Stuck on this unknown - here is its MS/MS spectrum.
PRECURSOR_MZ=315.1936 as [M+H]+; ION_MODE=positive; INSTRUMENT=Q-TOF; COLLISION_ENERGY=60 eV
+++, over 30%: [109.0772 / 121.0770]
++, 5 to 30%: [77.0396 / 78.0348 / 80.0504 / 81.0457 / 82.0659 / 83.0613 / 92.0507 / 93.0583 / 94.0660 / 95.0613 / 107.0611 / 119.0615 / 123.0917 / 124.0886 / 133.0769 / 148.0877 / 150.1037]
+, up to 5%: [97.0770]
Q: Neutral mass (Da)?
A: 314.1855
Q: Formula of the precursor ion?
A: C16H23N6O+
Q: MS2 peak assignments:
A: 124.0886 C6H10N3+, 121.0770 C7H9N2+, 109.0772 C6H9N2+, 107.0611 C6H7N2+, 95.0613 C5H7N2+, 94.0660 C6H8N+, 81.0457 C4H5N2+, 80.0504 C5H6N+
Q: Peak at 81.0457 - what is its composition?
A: C4H5N2+
Q: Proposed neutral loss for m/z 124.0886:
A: C10H13N3O
Q: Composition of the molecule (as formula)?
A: C16H22N6O
Q: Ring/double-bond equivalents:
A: 9
Q: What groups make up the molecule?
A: amide, primary amine, pyrrolidine, imidazole, pyrazole
Q: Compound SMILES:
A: c1nn(CC(=O)N2CC(N)C(c3cncn3C)C2)cc1C1CC1
